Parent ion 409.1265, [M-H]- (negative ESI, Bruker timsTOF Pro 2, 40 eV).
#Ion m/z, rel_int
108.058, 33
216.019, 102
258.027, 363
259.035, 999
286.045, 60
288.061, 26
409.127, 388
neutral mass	410.1325
formula	C20H19FN6OS
rdbe	14
groups	tertiary amine, benzene ring, thiophene, pyrimidine, aryl fluoride
smiles	CN(Cc1nc2cc(-c3ccc(F)cc3)sc2c(=O)[nH]1)Cc1nnc2n1CCC2
